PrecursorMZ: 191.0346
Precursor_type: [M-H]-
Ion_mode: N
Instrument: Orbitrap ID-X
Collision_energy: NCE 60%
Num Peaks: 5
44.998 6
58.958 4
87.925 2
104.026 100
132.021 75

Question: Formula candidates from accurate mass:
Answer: C8H10F2OS (-0.9 ppm), C10H8O4 (-2.0 ppm), C5H9ClN4O2 (+2.5 ppm), C5H8F4O3 (+4.8 ppm)
Question: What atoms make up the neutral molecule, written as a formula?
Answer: C10H8O4
Question: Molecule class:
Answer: Organoheterocyclic compounds / Benzofurans
Question: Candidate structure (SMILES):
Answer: COc1cccc2cc(C(=O)O)oc12
